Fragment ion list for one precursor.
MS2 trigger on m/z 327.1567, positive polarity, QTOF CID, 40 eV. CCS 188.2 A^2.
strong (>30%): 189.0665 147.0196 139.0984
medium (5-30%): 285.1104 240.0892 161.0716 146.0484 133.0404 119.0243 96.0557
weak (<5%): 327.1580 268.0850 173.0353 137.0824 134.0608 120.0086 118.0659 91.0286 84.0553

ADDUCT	[M+H]+
FORMULA	C16H18N6O2
SMILES	CCCc1noc2ncc(C(=O)N3CCn4c(C)nnc4C3)cc12
